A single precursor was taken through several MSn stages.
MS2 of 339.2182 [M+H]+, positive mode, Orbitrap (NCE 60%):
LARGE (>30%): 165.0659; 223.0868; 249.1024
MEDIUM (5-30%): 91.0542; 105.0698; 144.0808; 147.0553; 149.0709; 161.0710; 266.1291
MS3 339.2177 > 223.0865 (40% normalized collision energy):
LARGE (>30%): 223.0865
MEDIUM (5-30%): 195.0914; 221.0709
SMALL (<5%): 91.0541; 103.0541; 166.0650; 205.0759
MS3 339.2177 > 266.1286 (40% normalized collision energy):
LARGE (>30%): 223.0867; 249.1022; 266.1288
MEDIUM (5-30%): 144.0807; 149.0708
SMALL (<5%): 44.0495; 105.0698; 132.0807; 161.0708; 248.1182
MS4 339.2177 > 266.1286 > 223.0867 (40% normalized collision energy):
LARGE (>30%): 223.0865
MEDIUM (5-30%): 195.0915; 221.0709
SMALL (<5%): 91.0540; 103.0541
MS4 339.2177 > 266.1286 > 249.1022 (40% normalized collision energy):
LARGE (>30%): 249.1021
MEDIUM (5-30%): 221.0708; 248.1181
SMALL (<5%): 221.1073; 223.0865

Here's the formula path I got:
C20H27N4O+ -(C6H16N2)-> C14H11N2O+
C20H27N4O+ -(C4H11N)-> C16H16N3O+ -(C2H5N)-> C14H11N2O+
C20H27N4O+ -(C4H11N)-> C16H16N3O+ -(H3N)-> C16H13N2O+
formula: C20H26N4O
name: N,N-DIETHYL-2-(3-PHENYLPIPERAZIN-1-YL)PYRIDINE-3-CARBOXAMIDE
smiles: CCN(CC)C(=O)c1cccnc1N1CCNC(c2ccccc2)C1
